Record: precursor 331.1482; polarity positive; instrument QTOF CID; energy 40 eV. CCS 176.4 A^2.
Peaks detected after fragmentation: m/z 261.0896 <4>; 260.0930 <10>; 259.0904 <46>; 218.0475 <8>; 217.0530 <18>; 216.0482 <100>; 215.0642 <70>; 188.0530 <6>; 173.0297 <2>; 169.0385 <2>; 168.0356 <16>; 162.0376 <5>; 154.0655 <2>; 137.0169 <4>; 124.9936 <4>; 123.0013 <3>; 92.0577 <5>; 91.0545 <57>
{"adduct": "[M+H]+", "formula": "C18H22N2O2S", "smiles": "CC1(C)COCCN1C(=O)c1csc(CCc2ccccc2)n1"}
